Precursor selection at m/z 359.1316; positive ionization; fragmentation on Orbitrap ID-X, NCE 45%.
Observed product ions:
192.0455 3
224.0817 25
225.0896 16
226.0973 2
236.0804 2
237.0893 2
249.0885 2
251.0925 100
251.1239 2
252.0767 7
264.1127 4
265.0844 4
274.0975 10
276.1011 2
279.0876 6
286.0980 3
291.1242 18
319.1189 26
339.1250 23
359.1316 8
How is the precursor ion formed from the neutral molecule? [M+H]+
Neutral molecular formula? C18H16F2N4O2
From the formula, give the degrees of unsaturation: 12
Assigned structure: Cn1c(=O)[nH]c2ncc(-c3cccc(C(=O)NC4(C(F)F)CC4)c3)cc21
